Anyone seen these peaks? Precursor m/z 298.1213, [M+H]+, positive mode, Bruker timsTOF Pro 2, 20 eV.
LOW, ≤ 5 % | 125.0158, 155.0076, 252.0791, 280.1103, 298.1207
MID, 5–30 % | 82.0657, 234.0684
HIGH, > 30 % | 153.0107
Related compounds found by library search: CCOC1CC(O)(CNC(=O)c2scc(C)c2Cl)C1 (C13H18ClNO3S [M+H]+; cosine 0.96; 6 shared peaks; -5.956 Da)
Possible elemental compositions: C16H15F4N (-0.1 ppm), C15H20ClNO3 (+2.9 ppm), C18H16FNO2 (-8.4 ppm); 32 CHNOPSFCl formulas within 10 ppm
Which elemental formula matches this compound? C15H20ClNO3
Annotate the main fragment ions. 234.0684 C13H13ClNO+; 153.0107 C8H6ClO+; 82.0657 C5H8N+
Single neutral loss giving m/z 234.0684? C2H8O2
How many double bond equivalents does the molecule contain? 6
2D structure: CCOC1CC(O)(CNC(=O)c2cccc(C)c2Cl)C1
